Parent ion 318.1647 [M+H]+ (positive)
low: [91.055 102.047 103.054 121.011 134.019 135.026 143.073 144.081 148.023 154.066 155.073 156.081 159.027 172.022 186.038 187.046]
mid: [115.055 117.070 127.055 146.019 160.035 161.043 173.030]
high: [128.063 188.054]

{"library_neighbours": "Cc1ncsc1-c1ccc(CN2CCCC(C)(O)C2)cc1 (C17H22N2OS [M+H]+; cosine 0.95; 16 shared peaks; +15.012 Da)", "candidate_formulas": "C14H21F6N (-1.2 ppm), C16H28ClNOS (-1.9 ppm), C11H25F2N3O3S (-3.3 ppm), C11H22F3N3O4 (+3.7 ppm), C17H23N3OS (+3.9 ppm); 29 CHNOPSFCl formulas within 10 ppm", "formula": "C17H23N3OS", "rdbe": "8", "smiles": "Cc1ncsc1-c1ccc(CNC(C)(C)C(=O)N(C)C)cc1", "name": "N,N,2-trimethyl-2-({[4-(4-methyl-1,3-thiazol-5-yl)phenyl]methyl}amino)propanamide", "instrument": "Bruker timsTOF Pro 2", "collision_energy": "60 eV", "ccs": "186.0"}
